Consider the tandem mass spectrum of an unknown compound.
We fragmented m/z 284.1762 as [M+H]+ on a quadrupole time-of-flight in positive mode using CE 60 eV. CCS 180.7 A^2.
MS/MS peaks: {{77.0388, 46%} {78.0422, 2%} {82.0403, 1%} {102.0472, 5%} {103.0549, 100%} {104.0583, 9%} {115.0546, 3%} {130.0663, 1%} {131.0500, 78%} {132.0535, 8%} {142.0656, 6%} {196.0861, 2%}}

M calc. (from [M+H]+): 284.1762 - 1.0073 = 283.1689 Da
Accurate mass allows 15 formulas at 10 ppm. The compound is C17H21N3O (+1.6 ppm, 9 rings plus double bonds).
Annotated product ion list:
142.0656 C10H8N+, loss of C7H14N2O
131.0500 C9H7O+, loss of C8H15N3
115.0546 C9H7+, loss of C8H15N3O
103.0549 C8H7+, loss of C9H15N3O
102.0472 C8H6+, loss of C9H16N3O
77.0388 C6H5+, loss of C11H17N3O; phenyl
Fragment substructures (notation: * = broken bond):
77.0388 *c1ccc(*)cc1
Final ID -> CCCn1cc(NC(=O)c2ccc(C3CCC3)cc2)cn1 | C17H21N3O
